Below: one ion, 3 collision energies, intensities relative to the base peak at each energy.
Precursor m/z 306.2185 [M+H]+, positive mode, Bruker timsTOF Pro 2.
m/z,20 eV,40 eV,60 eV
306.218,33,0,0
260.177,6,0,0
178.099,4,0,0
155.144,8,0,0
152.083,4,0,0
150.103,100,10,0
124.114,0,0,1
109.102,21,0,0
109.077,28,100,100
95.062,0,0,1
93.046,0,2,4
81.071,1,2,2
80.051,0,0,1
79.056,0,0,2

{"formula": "C17H27N3O2", "smiles": "CCOC1CC(N(C)C(=O)c2ccnc(C)n2)C1(CC)CC", "name": "N-(3-ethoxy-2,2-diethylcyclobutyl)-N,2-dimethylpyrimidine-4-carboxamide"}
